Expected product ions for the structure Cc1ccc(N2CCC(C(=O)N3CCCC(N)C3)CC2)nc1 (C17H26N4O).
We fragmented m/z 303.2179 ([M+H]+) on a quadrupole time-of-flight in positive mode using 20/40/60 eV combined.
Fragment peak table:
```
84.081 : 0.030 "C5H10N+"
92.050 : 0.089 "C6H6N+"
109.077 : 0.037 "C6H9N2+"
121.077 : 0.440 "C7H9N2+"
133.077 : 0.021 "C8H9N2+"
147.093 : 0.117 "C9H11N2+"
159.092 : 0.030 "C10H11N2+"
173.108 : 0.064 "C11H13N2+"
175.124 : 0.195 "C11H15N2+"
185.108 : 0.053 "C12H13N2+"
203.119 : 0.571 "C12H15N2O+"
303.219 : 1.000 "C17H27N4O+"
```
